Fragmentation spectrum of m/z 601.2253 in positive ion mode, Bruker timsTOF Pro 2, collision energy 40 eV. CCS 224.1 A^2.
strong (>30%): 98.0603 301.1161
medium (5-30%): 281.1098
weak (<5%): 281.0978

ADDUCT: [2M+H]+
FORMULA: C14H15F3N2O2
PRECURSOR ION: C28H31F6N4O4+
SMILES: Cc1c(NC(=O)C2CCCC(=O)N2)cccc1C(F)(F)F
NAME: (2R)-N-[2-methyl-3-(trifluoromethyl)phenyl]-6-oxopiperidine-2-carboxamide
